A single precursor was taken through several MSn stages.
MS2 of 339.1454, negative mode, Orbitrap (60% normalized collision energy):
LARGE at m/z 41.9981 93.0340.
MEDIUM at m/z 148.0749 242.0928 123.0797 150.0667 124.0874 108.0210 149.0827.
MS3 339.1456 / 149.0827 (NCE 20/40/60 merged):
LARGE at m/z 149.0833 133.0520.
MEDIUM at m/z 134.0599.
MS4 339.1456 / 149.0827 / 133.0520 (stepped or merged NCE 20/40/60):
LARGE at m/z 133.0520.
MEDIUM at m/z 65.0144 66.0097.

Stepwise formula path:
C18H19N4O3-, minus C11H10O3 gives C7H9N4-, minus CH4 gives C6H5N4-
ADDUCT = [M-H]-
FORMULA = C18H20N4O3
SMILES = C#CCCOc1ccc(C(=O)Nc2c(C(N)=O)n[nH]c2C(C)C)cc1
